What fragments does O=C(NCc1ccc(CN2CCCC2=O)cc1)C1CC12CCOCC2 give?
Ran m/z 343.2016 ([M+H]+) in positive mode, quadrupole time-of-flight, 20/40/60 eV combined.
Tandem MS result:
LARGE, > 30 %: 188.108 | MEDIUM, 5–30 %: 77.040, 91.056, 93.071, 105.071, 258.150, 343.203 | SMALL, ≤ 5 %: 103.055, 117.064, 120.082, 132.082, 139.076, 160.113, 205.134
Collision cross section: 174.3
